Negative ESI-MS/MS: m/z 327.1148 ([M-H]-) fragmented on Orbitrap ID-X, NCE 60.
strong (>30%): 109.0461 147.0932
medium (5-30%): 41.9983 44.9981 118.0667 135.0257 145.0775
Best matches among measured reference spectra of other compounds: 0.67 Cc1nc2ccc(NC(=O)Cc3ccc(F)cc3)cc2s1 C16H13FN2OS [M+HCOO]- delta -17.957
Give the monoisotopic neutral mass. 328.1223
Candidate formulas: C14H16N8S (+0.6 ppm), C18H17FN2O3 (-0.7 ppm), C13H17F5N2O2 (+3.2 ppm); 31 CHNOPSFCl formulas within 5 ppm
Which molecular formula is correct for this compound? C18H17FN2O3
Give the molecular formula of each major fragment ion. 147.0932 C9H11N2-; 135.0257 C8H4FO-; 118.0667 C8H8N-; 109.0461 C7H6F-; 41.9983 CNO-
Identify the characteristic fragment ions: 41.9983 = cyanate
Substructure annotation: carboxylic acid; amide; benzene ring; pyridine; aryl fluoride
Assigned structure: O=C(Cc1ccc(F)cc1)NCc1ccc(C(=O)O)c(C2CC2)n1
